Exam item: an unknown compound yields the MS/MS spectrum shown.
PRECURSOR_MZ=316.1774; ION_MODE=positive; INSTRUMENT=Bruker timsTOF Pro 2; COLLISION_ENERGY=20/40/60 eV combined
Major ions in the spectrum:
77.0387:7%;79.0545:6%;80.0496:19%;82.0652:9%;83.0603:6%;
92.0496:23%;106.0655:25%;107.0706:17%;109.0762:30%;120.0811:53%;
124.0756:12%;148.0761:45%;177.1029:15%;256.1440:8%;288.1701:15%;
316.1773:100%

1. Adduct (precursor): [M+H]+
2. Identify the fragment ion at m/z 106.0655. C7H8N+
3. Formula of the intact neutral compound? C16H21N5O2
4. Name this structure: 1-[(3S,4S)-3-methoxy-4-(1H-1,2,3-triazol-4-yl)pyrrolidin-1-yl]-3-(5-methylpyridin-3-yl)propan-1-one
5. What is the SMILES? COC1CN(C(=O)CCc2cncc(C)c2)CC1c1c[nH]nn1
